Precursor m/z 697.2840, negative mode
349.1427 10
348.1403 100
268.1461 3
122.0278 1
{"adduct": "[2M-H]-", "formula": "C17H23N3O3S", "precursor_ion": "C34H45N6O6S2-", "smiles": "CCN(C1CCN(C(=O)c2ccc3cc[nH]c3c2)CC1)S(C)(=O)=O", "instrument": "Bruker timsTOF Pro 2", "collision_energy": "stepped 20/40/60 eV", "ccs": "250.2"}
